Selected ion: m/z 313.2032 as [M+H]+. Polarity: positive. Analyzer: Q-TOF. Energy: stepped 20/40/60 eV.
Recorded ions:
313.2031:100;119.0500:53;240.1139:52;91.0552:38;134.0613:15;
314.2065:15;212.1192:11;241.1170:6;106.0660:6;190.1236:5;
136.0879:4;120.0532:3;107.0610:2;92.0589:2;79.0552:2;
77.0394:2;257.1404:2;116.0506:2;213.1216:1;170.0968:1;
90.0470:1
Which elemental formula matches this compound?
C18H24N4O
In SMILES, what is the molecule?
c1(NCc2cccc(C(=O)NC(C)CC)c2)ncc(C)c(C)n1
Compound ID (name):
N-(butan-2-yl)-3-{[(4,5-dimethylpyrimidin-2-yl)amino]methyl}benzamide
